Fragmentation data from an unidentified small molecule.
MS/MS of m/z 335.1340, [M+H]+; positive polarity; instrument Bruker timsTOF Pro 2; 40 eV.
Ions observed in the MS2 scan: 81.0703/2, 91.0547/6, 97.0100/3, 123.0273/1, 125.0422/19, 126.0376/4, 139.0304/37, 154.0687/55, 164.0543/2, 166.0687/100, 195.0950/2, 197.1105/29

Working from [M+H]+: M = 335.1340 - 1.0073 = 334.1267 Da.
65 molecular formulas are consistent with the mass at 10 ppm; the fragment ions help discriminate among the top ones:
C18H23ClN2S -1.0 ppm, 100%
C16H19FN4OS +1.1 ppm, 100%
C13H17F3N4O3 +4.3 ppm, 100%
C19H18N4S +4.5 ppm, 100%
C16H22N4S2 -5.6 ppm, 100%
The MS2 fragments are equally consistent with C16H19FN4OS and with C19H18N4S; C16H19FN4OS is the formula (+1.1 ppm, RDBE 9).
Major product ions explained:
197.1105 C10H17N2S+, loss of C6H3FN2O
166.0687 C9H12NS+, loss of C7H8FN3O
154.0687 C8H12NS+, loss of C8H8FN3O
139.0304 C6H4FN2O+, loss of C10H16N2S
126.0376 C6H8NS+, loss of C10H12FN3O
125.0422 C7H9S+, loss of C9H11FN4O
97.0100 C5H5S+, loss of C11H15FN4O
Fragment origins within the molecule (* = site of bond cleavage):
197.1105 *N(C)CC1CCCc2sc(C)nc21
166.0687 *CC1CCCc2sc(C)nc21
154.0687 *C1CCCc2sc(C)nc21
139.0304 *C(=O)Nc1ccncc1F
The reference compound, Cc1nc2c(s1)CCCC2CN(C)C(=O)Nc1ccncc1F, has the formula C16H19FN4OS.
